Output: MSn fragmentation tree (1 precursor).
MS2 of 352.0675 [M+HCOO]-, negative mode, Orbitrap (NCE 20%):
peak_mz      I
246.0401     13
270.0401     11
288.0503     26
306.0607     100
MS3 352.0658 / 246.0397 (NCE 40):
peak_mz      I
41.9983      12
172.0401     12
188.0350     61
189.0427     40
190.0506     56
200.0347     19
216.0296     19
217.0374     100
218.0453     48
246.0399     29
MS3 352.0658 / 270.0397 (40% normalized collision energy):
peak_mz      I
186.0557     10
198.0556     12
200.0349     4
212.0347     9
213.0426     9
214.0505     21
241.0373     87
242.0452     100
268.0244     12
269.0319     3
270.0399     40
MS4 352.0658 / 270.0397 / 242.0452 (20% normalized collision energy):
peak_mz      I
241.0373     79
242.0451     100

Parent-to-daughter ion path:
C15H14NO9-, minus C3H6O4 gives C12H8NO5-
C15H14NO9-, minus CH6O4 gives C14H8NO5-, minus CO gives C13H8NO4-
What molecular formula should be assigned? C14H13NO7. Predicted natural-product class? Alkaloids / Tyrosine alkaloids / Amarylidaceae alkaloids. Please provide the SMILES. O=C1NC2C(=CC(O)C(O)C2O)c2cc3c(c(O)c21)OCO3. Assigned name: Narciclasine. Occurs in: Hymenocallis littoralis, Lycoris sanguinea, Lycoris radiata and others.
